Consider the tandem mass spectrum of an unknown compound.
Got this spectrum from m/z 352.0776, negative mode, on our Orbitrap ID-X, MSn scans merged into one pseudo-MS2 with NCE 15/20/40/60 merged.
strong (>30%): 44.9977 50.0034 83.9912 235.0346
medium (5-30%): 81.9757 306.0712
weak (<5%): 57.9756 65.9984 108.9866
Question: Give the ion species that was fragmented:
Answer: [M+HCOO]-
Question: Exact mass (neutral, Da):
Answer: 307.0791
Question: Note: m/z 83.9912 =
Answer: C3H2NS-
Question: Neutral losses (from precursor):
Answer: CH2O2 (formic acid from the adduct) to 306.0712
Question: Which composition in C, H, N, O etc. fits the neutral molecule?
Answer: C14H14FN3O2S
Question: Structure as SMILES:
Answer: CCNC(=O)c1nc(C(=O)NCc2ccccc2F)cs1
